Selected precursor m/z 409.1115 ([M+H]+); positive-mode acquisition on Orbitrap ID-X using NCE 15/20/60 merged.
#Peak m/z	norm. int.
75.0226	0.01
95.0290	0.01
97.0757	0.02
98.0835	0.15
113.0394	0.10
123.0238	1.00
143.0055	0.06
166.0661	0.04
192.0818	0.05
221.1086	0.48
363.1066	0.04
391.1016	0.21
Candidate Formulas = C16H23ClF5O2P (-0.5 ppm), C20H19ClF2N2O3 (-2.5 ppm), C23H20O5S (+2.6 ppm), C15H24N2O7S2 (+4.2 ppm), C18H27Cl2O4P (+4.5 ppm); 109 CHNOPSFCl formulas within 5 ppm
Formula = C20H19ClF2N2O3
Fragments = 391.1016 C20H18ClF2N2O2+, 221.1086 C12H14FN2O+, 123.0238 C7H4FO+
Smiles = O=C(c1ccc(F)cc1)N1CCCN(C(=O)C(O)c2ccc(Cl)cc2F)CC1
